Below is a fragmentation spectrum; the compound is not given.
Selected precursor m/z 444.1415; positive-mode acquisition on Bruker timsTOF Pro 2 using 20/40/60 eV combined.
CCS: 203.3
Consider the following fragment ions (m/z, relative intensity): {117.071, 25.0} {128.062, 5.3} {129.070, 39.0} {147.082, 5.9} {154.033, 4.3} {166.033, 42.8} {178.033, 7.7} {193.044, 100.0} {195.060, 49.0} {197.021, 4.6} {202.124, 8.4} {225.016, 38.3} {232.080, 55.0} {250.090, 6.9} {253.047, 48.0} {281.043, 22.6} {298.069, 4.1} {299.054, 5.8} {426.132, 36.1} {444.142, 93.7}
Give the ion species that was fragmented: [M+H]+. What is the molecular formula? C22H25N3O3S2. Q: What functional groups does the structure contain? amide, alcohol, thioether, benzene ring, thiophene, pyrimidine. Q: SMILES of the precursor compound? C(O)C1(NC(=O)C(C)SCc2nc3sc(C)c(C)c3c(=O)[nH]2)Cc2ccccc2C1.
